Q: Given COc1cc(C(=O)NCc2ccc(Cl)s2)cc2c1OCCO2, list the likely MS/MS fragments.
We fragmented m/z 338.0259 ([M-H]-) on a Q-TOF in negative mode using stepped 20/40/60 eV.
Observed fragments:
mz:80.982 ab:4.7 [C4HS-]
mz:92.980 ab:6.3 [C5HS-]
mz:116.956 ab:3.8 [C4H2ClS-]
mz:147.013 ab:2.7
mz:208.061 ab:13.2 [C10H10NO4-]
mz:258.994 ab:2.9 [C12H5NO4S-]
mz:302.050 ab:100.0 [C15H12NO4S-]
mz:338.026 ab:20.1 [C15H13ClNO4S-]
